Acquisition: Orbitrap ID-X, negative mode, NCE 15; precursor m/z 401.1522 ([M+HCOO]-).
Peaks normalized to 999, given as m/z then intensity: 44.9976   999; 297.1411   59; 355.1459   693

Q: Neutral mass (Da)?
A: 356.1536
Q: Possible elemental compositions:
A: C20H21FN2O3 (+1.1 ppm), C10H19F3N8O3 (+2.2 ppm), C23H20N2O2 (+4.3 ppm); 34 CHNOPSFCl formulas within 5 ppm
Q: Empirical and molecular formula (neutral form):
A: C20H21FN2O3
Q: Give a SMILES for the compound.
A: O=C(COc1ccccc1)NCC1CC(=O)N(Cc2ccc(F)cc2)C1
